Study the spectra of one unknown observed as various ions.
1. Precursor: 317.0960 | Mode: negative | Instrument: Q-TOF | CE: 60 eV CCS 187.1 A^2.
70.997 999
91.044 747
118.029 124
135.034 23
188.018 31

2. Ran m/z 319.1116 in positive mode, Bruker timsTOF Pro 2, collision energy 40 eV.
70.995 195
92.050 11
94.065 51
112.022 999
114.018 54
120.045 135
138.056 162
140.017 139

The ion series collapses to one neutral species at 318.1033 from 317.0960 as [M-H]-, 318.1043 from 319.1116 as [M+H]+.
FORMULA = C16H18N2O3S
FRAGMENTS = from the [M-H]- precursor, 118.029 C7H4NO-; 91.044 C6H5N-
SMILES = Cc1nc(CC(=O)Nc2ccc(C(=O)OC(C)C)cc2)cs1
